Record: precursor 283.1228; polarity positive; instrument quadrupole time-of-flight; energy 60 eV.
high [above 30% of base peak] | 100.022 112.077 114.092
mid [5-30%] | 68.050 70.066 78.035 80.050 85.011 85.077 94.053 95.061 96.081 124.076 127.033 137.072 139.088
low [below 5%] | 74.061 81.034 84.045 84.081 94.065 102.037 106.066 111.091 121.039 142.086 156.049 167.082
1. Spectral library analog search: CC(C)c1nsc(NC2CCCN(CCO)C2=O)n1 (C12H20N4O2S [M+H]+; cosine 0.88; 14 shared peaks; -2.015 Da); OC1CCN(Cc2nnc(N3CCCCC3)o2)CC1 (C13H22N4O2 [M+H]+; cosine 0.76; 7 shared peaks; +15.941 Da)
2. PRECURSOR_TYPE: [M+H]+
3. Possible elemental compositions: C12H18N4O2S (+1.7 ppm), C11H20ClFN2O3 (+3.1 ppm), C10H23N2O3PS (-4.2 ppm); 24 CHNOPSFCl formulas within 10 ppm
4. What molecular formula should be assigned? C12H18N4O2S
5. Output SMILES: C(O)CN1CCCC(Nc2nc(C3CC3)ns2)C1=O
